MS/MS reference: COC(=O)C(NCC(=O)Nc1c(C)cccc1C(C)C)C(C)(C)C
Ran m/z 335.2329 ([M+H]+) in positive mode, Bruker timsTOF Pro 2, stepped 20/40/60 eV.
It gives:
ions <- data.frame(mz = c(69.070, 98.097, 100.112, 105.070, 108.081, 130.123, 150.128, 158.118, 207.150, 233.165, 275.213, 335.234),
  intensity = c(54, 450, 21, 22, 52, 332, 179, 212, 35, 51, 999, 306),
  annotation = c("C5H9+", "C6H12N+", "C6H14N+", NA, "C7H10N+", "C7H16NO+", "C10H16N+", "C8H16NO2+", "C12H19N2O+", "C14H21N2O+", "C17H27N2O+", "C19H31N2O3+"))
CCS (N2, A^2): 184.6
